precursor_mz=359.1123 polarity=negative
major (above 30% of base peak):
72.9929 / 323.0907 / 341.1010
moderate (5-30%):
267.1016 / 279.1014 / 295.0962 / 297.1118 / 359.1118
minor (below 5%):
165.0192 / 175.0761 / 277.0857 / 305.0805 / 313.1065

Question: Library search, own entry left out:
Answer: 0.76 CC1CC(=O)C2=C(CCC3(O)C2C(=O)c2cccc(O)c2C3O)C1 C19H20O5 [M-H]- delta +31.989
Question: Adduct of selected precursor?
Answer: [M-H]-
Question: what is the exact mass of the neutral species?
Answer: 360.1209
Question: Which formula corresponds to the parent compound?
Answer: C19H20O7
Question: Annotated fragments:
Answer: 341.1010 C19H17O6-; 323.0907 C19H15O5-; 297.1118 C18H17O4-; 279.1014 C18H15O3-; 267.1016 C17H15O3-
Question: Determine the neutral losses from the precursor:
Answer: H2O (water) to 341.1010, H4O2 (two waters) to 323.0907
Question: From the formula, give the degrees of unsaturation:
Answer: 10
Question: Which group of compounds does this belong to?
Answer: Benzenoids / Tetralins
Question: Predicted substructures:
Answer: ketone, phenol, alcohol, benzene ring, epoxide
Question: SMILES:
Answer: CC1CC(=O)C2C(O)(C1)CC(O)C13OC21C(=O)c1cccc(O)c1C3O
Question: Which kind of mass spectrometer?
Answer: Orbitrap ID-X
Question: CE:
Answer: NCE 20%
